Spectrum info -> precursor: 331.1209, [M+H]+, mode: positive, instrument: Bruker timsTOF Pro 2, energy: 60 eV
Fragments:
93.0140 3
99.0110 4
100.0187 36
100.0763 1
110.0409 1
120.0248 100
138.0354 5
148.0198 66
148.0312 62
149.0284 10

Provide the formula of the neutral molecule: C16H15FN4O3. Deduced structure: Cc1noc(C2C(C)OCCN2C(=O)c2ccc(F)c(C#N)c2)n1.
